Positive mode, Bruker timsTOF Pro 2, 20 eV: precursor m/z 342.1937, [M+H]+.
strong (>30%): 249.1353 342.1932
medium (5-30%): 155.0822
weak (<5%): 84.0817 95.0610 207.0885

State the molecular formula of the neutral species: C18H23N5O2
Report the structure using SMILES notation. CN(C(=O)NCCc1cn[nH]c1)C1CCCN(c2ccccc2)C1=O
